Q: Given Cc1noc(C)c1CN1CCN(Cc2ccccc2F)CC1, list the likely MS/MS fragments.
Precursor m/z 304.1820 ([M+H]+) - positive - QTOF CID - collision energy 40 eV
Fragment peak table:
68.050 999
85.076 103
109.045 970
110.060 949
138.072 32
152.088 55
164.087 28
193.113 85
195.129 255
Ion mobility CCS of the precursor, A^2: 175.2
